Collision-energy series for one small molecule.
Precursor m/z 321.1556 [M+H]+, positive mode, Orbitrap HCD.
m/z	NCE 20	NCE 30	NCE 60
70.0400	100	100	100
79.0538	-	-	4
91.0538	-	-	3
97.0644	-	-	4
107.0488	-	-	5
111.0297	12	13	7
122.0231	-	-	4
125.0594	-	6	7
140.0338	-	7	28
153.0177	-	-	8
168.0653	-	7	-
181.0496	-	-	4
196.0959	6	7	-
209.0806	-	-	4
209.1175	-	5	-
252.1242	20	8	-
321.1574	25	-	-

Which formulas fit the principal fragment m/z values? 252.1242 C13H18NO4+, 111.0297 C3H3N4O+, 70.0400 C2H4N3+
Molecular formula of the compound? C15H20N4O4
Proposed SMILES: CCOc1cc(C(=O)Nn2cnnc2)cc(OCC)c1OCC
